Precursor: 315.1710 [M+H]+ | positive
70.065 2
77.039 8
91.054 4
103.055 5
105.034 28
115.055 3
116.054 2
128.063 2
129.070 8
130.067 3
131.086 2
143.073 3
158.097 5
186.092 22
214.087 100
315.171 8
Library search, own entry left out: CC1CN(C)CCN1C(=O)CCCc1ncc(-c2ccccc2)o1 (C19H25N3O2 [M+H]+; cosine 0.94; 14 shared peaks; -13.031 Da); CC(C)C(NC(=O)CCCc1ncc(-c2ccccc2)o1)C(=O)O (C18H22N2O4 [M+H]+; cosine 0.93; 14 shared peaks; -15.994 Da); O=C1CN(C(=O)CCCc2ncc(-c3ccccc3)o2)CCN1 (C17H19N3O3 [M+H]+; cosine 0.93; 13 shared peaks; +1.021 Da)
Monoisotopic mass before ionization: 314.1630
Empirical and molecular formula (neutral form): C18H22N2O3
Can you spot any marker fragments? 77.039 = phenyl
Proposed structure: c1ccc(-c2cnc(CCCC(=O)N3CC(C)(OC)C3)o2)cc1
Name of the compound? 1-(3-methoxy-3-methylazetidin-1-yl)-4-(5-phenyl-1,3-oxazol-2-yl)butan-1-one
Instrument: Bruker timsTOF Pro 2
Collision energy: stepped 20/40/60 eV
CCS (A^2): 181.1
